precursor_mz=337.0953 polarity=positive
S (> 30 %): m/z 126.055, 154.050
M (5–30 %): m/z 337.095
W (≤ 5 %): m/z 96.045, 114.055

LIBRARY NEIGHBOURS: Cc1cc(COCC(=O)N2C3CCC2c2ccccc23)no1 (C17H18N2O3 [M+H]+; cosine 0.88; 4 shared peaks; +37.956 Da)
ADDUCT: [M+H]+
FORMULA: C16H17ClN2O4
FRAGMENTS: 154.050 C7H8NO3+, 126.055 C6H8NO2+, 114.055 C5H8NO2+
GROUPS: amide; benzene ring; aryl chloride
SMILES: Cc1cc(COCC(=O)N2CC(C)Oc3ccc(Cl)cc32)no1
INSTRUMENT: Orbitrap ID-X
COLLISION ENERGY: NCE 15%
